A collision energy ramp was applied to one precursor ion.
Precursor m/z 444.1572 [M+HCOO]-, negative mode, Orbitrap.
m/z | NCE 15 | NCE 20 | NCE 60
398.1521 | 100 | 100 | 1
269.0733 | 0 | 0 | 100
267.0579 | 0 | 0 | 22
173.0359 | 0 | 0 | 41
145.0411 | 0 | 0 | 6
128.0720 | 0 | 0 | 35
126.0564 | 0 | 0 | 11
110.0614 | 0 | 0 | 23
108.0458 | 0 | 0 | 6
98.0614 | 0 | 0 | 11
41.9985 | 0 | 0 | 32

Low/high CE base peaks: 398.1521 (C21H21FN3O4-) / 269.0733 (C15H10FN2O2-).
Annotate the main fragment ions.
398.1521 C21H21FN3O4-, 269.0733 C15H10FN2O2-, 173.0359 C9H5N2O2-, 128.0720 C6H10NO2-, 126.0564 C6H8NO2-, 110.0614 C6H8NO-, 98.0614 C5H8NO-, 41.9985 CNO-
Top-ranked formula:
C21H22FN3O4
Elucidated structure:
C(=O)(NCC1(C(N)=O)CCOCC1)c1cccc(NC(=O)c2ccc(F)cc2)c1
